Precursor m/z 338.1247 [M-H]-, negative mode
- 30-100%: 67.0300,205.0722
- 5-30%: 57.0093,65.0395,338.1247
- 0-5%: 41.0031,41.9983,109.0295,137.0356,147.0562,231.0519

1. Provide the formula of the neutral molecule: C17H17N5O3
2. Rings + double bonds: 12
3. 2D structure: Cc1ccc(NC(=O)NNC(=O)c2ccc(Cn3cccn3)o2)cc1
4. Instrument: Orbitrap ID-X, MSn scans merged into one pseudo-MS2
5. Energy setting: stepped or merged NCE 15/20/40/60
